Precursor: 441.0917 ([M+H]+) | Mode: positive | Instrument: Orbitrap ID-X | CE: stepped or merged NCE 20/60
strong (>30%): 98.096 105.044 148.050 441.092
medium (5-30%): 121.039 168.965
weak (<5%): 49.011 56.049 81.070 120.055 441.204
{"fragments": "168.965 C7H6Br+, 148.050 C7H6N3O+, 98.096 C6H12N+, 81.070 C6H9+", "formula": "C21H21BrN4O2", "rdbe": "13", "groups": "amide, benzene ring, pyridine, aryl bromide", "smiles": "O=C(Cc1ccccc1Br)NC1(c2nc(-c3ccncc3)no2)CCCCC1"}
